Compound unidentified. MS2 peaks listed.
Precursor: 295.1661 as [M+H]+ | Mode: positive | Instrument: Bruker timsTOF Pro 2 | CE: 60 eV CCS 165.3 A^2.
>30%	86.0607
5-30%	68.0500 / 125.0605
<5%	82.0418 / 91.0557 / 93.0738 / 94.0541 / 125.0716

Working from [M+H]+: M = 295.1661 - 1.0073 = 294.1588 Da.
Only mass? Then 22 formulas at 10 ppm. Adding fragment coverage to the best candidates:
C8H22N8O2S +0.6 ppm, 99%
C12H23FN2O5 -0.9 ppm, 99%
C15H22N2O4 +2.9 ppm, 99%
C8H19FN8O3 +8.2 ppm, 99%
C10H20F2N6O2 -9.4 ppm, 99%
Tied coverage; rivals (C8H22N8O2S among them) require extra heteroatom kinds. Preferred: C15H22N2O4, +2.9 ppm, RDBE 6.
Explaining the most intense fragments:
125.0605 C7H9O2+, loss of C8H14N2O2
86.0607 C4H8NO+, loss of C11H15NO3
68.0500 C4H6N+, loss of C11H17NO4
Cleavage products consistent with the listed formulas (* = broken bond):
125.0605 *Oc1cccc(OC)c1
86.0607 *C1CC(O)CN1
68.0500 *C1CNC(*)C1
Identified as COc1cccc(OC(C)CNC(=O)C2CC(O)CN2)c1 (molecular formula C15H22N2O4).
